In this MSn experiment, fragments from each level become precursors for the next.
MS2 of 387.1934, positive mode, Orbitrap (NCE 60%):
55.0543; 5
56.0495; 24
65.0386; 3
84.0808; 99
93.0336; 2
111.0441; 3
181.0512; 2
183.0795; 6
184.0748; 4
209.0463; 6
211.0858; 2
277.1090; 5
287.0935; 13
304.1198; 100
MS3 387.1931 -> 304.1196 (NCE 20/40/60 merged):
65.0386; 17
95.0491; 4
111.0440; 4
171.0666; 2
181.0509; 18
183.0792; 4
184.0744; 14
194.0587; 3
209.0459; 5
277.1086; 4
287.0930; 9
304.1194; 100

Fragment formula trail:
C22H23N6O+ -(C5H9N)-> C17H14N5O+
Which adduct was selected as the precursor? [M+H]+
Determine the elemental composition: C22H22N6O
What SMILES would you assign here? Nc1ncnc2c1c(-c1ccc(Oc3ccccc3)cc1)nn2C1CCCNC1
Name: Btk inhibitor 1
